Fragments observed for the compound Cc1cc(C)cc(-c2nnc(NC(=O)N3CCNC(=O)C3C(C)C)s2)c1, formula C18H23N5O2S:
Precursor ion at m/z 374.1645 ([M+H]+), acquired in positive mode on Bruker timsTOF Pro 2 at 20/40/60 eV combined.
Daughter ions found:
> 374.165  574 (C18H24N5O2S+)
> 346.169  154 (C17H24N5OS+)
> 232.054  930 (C11H10N3OS+)
> 206.075  277 (C10H12N3S+)
> 141.103  999 (C7H13N2O+)
> 132.082  281
> 115.124  547 (C6H15N2+)
> 98.097  132 (C6H12N+)
CCS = 198.0
